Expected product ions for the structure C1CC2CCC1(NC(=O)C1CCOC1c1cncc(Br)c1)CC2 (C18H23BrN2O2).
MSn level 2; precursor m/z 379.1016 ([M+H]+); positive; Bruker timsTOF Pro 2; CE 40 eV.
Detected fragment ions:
m/z;intensity;assignment
67.0541;17;C5H7+
81.0701;5;C6H9+
109.1017;71;C8H13+
120.0577;3;C8H8O+
130.0654;3;C9H8N+
131.0729;3;C9H9N+
148.0757;8;C9H10NO+
149.0840;14;C9H11NO+
185.9558;3;C6H5BrNO+
197.9913;2;C8H9BrN+
211.9905;3;
225.9857;8;C9H9BrNO+
227.9479;2;
228.0025;62;C9H11BrNO+
256.1705;5;
257.1760;2;
379.1030;100;C18H24BrN2O2+
Collision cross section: 190.2
